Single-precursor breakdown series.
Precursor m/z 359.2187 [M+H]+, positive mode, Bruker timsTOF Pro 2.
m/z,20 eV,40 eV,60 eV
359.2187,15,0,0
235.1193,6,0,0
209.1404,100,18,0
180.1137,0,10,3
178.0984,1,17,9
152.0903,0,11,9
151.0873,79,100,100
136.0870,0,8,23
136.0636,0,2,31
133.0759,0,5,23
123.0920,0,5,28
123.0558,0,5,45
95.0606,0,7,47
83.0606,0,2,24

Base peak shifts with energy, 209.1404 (C10H17N4O+) first, then 151.0873 (C8H11N2O+) at the top of the ramp.
- Fragment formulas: 209.1404 C10H17N4O+; 180.1137 C9H14N3O+; 178.0984 C9H12N3O+; 151.0873 C8H11N2O+; 136.0870 C7H10N3+; 133.0759 C8H9N2+; 123.0920 C7H11N2+; 123.0558 C6H7N2O+
- Based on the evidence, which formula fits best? C18H26N6O2
- Molecular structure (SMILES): CNC(=O)C1CN(C(=O)c2c(C)n[nH]c2C(C)C)CC1c1cnn(C)c1
